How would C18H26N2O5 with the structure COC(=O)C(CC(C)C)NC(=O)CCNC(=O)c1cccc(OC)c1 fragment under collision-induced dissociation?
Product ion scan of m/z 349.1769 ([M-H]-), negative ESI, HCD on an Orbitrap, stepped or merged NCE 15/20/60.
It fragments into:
tall (above 30% of base peak): 41.998 / 150.055 / 166.086 / 317.148. medium (5-30%): 154.086 / 273.159. short (below 5%): 110.097.
